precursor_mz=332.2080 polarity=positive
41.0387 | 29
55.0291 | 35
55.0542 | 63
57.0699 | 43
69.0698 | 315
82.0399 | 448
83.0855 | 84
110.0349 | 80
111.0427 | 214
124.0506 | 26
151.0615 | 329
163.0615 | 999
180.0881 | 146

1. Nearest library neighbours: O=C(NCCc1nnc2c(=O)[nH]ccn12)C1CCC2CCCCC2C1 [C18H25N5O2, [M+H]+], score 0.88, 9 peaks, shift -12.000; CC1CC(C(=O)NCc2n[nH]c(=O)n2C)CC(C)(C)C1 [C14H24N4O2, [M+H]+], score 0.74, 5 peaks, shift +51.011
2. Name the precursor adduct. [M+H]+
3. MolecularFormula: C17H25N5O2
4. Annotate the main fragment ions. 163.0615 C7H7N4O+, 151.0615 C6H7N4O+, 69.0698 C5H9+
5. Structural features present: amide
6. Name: (1r,4r)-N-(2-{8-oxo-7H,8H-[1,2,4]triazolo[4,3-a]pyrazin-3-yl}ethyl)-4-(propan-2-yl)cyclohexane-1-carboxamide
7. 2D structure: CC(C)C1CCC(C(=O)NCCc2nnc3c(=O)[nH]ccn23)CC1
8. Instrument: Orbitrap ID-X
9. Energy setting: 60% (normalized)
